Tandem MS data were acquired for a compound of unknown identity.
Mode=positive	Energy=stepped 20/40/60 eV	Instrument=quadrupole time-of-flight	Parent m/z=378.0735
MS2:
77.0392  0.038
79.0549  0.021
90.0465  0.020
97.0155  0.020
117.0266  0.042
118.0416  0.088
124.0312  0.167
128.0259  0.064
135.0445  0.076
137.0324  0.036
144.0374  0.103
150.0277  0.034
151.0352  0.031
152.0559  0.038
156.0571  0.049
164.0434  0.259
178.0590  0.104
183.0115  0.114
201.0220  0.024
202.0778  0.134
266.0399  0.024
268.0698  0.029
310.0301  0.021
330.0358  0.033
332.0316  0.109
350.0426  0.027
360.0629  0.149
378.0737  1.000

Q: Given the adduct [M+H]+, what is the neutral mass? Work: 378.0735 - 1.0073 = 377.0662 Da.
Accurate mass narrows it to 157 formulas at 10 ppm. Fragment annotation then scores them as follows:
C15H18F2NO4PS 0.0 ppm, 100%
C13H12F4N5O2P -0.7 ppm, 100%
C12H8F5N7O2 +0.7 ppm, 99%
C14H14F3N3O4S +1.4 ppm, 100%
C13H13F2N3O8 -2.2 ppm, 99%
C14H14F3N3O4S or C13H12F4N5O2P? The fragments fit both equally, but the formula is C14H14F3N3O4S (+1.4 ppm, RDBE 8).
Given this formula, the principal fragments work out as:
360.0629 C14H13F3N3O3S+, loss of water (H2O)
332.0316 C12H9F3N3O3S+, loss of C2H6O
183.0115 C8H7O3S+, loss of C6H8F3N3O
178.0590 C6H7F3N3+, loss of C8H8O4S
164.0434 C5H5F3N3+, loss of C9H10O4S
137.0324 C4H4F3N2+, loss of C10H11NO4S
135.0445 C8H7O2+, loss of C6H8F3N3O2S
Annotated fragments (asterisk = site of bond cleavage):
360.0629 *C(=O)c1ccc(S(=O)(=O)Nc2cnn(CC)c2C(F)(F)F)cc1C
332.0316 *C(=O)c1ccc(S(=O)(=O)Nc2cnn(*)c2C(F)(F)F)cc1C
183.0115 *C(=O)c1ccc(S(*)(=O)=O)cc1C
178.0590 *Nc1cnn(CC)c1C(F)(F)F
We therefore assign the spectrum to CCn1ncc(NS(=O)(=O)c2ccc(C(=O)O)c(C)c2)c1C(F)(F)F, a compound of formula C14H14F3N3O4S.
